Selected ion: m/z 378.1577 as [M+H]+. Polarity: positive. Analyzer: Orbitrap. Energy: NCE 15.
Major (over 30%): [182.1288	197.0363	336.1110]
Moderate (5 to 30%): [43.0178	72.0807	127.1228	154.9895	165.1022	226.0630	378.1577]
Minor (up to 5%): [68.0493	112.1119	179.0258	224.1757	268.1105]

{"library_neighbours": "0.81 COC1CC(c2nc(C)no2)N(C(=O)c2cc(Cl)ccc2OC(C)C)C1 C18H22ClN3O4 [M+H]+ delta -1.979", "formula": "C19H24ClN3O3", "neutral_losses": "C3H6 (propene) to 336.1110", "smiles": "CC(C)Oc1ccc(Cl)cc1C(=O)NC(c1nc(C2CC2)no1)C(C)C"}
